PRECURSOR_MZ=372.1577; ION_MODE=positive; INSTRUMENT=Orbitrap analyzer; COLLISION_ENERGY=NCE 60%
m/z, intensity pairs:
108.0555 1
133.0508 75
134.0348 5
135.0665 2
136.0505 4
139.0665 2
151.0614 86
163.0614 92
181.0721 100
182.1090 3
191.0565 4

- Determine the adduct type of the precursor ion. [M+H]+
- Formula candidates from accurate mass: C10H26N7O4PS (-0.1 ppm), C17H18FN7O2 (-0.5 ppm), C22H23F2NS (-4.1 ppm); 41 CHNOPSFCl formulas within 5 ppm
- Elemental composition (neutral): C17H18FN7O2
- Which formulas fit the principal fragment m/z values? 191.0565 C8H7N4O2+, 163.0614 C7H7N4O+, 151.0614 C6H7N4O+, 134.0348 C6H4N3O+, 133.0508 C6H5N4+
- Compound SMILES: Cn1ncc2c(=O)n(CC(=O)N3CCN(c4cncc(F)c4)CC3)cnc21
